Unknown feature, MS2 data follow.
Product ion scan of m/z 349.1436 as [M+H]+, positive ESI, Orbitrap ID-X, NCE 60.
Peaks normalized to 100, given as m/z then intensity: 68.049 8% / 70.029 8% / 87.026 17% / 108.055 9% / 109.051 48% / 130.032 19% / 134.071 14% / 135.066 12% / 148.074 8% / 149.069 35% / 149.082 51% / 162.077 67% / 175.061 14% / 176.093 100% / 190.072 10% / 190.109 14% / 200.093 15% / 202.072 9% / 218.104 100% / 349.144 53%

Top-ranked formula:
C15H20N6O2S
Proposed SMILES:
Cc1cc(N2CCOC(C(=O)N3CCSCC3)C2)n2ncnc2n1
